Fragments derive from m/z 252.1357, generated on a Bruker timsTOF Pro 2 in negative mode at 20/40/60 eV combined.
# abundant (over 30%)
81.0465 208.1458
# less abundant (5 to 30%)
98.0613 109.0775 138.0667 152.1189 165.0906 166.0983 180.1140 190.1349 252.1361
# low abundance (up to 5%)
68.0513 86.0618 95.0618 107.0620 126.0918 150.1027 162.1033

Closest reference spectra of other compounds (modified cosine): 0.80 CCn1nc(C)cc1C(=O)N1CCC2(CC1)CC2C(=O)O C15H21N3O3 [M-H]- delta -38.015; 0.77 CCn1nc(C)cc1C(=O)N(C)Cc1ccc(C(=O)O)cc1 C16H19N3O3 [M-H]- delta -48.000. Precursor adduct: [M-H]-. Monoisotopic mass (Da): 253.1426. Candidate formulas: C12H19N3O3 (+1.3 ppm), C7H20ClN7O (+4.7 ppm), C11H24ClNO3 (-5.9 ppm); 9 CHNOPSFCl formulas within 10 ppm. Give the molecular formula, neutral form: C12H19N3O3. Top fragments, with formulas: 208.1458 C11H18N3O-, 190.1349 C11H16N3-, 180.1140 C9H14N3O-, 166.0983 C8H12N3O-, 138.0667 C6H8N3O-, 109.0775 C6H9N2-, 98.0613 C5H8NO-, 81.0465 C4H5N2-. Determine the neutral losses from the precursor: CO2 (carbon dioxide) to 208.1458. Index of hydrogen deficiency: 5. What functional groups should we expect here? carboxylic acid, amide, pyrazole. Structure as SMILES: CCCN(CC(=O)O)C(=O)c1cc(C)nn1CC.
